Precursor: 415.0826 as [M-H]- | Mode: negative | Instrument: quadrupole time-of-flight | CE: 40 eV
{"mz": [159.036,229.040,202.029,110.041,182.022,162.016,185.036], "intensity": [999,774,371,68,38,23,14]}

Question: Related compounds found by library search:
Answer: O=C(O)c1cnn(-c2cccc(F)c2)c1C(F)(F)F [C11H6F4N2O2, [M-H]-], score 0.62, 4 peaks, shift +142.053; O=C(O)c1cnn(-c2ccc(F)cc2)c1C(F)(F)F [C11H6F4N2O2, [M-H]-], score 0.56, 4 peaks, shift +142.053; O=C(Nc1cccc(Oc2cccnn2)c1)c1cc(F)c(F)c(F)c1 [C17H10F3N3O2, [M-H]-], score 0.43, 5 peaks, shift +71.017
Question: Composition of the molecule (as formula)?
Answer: C20H12F4N4O2
Question: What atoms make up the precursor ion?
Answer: C20H11F4N4O2-
Question: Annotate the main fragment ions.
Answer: 159.036 C9H4FN2-
Question: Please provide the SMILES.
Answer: O=C(Nc1ccc(-c2cnco2)cc1)c1cnn(-c2ccc(F)cc2)c1C(F)(F)F
